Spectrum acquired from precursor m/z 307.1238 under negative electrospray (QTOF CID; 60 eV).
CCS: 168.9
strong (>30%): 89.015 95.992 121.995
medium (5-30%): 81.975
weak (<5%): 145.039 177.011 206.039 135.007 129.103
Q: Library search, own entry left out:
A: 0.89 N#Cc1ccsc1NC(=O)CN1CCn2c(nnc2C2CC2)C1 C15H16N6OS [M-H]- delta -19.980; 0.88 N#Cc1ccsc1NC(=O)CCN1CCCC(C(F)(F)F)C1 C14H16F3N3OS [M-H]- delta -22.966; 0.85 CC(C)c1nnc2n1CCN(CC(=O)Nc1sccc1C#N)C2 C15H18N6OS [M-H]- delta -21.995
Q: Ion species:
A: [M-H]-
Q: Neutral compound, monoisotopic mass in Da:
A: 308.1307
Q: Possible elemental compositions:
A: C14H20N4O2S (+1.2 ppm), C12H22FN2O4P (+3.1 ppm), C8H20ClF3N6O (-9.2 ppm); 35 CHNOPSFCl formulas within 10 ppm
Q: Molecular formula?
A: C14H20N4O2S
Q: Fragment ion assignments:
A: 121.995 C5H2N2S-, 95.992 C4H2NS-
Q: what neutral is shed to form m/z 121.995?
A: C9H17N2O2
Q: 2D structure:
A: CC(C)CN(CCC(=O)Nc1sccc1C#N)CC(N)=O
